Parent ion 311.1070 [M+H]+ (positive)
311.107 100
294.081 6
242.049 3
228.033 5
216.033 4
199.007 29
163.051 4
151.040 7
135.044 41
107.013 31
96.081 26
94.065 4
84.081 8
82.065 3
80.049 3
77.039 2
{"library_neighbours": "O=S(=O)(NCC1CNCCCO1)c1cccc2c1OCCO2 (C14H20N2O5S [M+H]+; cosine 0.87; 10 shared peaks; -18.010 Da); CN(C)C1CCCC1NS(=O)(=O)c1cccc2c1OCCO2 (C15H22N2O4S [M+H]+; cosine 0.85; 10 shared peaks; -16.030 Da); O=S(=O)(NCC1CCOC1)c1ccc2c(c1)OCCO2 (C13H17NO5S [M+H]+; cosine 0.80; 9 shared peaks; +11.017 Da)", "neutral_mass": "310.0987", "candidate_formulas": "C14H18N2O4S (+3.2 ppm), C17H15ClN4 (+3.9 ppm), C13H21F2O2PS (+9.4 ppm); 56 CHNOPSFCl formulas within 10 ppm", "formula": "C14H18N2O4S", "fragments": "294.081 C14H16NO4S+, 228.033 C9H10NO4S+, 216.033 C8H10NO4S+, 199.007 C8H7O4S+, 135.044 C8H7O2+, 107.013 C6H3O2+, 96.081 C6H10N+, 84.081 C5H10N+", "smiles": "O=S(=O)(c1ccc2c(c1)OCCO2)N1CC2CNCCC21", "instrument": "Bruker timsTOF Pro 2", "collision_energy": "stepped 20/40/60 eV", "ccs": "171.8"}
